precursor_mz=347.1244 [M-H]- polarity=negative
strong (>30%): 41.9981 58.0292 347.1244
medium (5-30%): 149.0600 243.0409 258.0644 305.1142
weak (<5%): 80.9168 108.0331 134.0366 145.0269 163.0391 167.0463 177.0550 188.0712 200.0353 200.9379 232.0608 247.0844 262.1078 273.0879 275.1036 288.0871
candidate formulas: C11H21FN8S2 (+0.6 ppm), C15H22F2N2O3S (-0.7 ppm), C17H20N2O6 (-1.3 ppm), C9H23F2N6O2PS (+2.3 ppm); 41 CHNOPSFCl formulas within 5 ppm
formula: C17H20N2O6
fragments: 305.1142 C15H17N2O5-, 273.0879 C14H13N2O4-, 232.0608 C12H10NO4-, 177.0550 C10H9O3-, 167.0463 C7H7N2O3-, 149.0600 C9H9O2-, 58.0292 C2H4NO-, 41.9981 CNO-
diagnostic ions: 41.9981 = cyanate
name: methyl 3-acetyl-4-(3,4-dimethoxyphenyl)-6-methyl-2-oxo-1,2,3,4-tetrahydropyrimidine-5-carboxylate
smiles: COC(=O)C1=C(C)NC(=O)N(C(C)=O)C1c1ccc(OC)c(OC)c1
instrument: Orbitrap ID-X, MSn scans merged into one pseudo-MS2
collision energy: NCE 20/30/40/60 merged
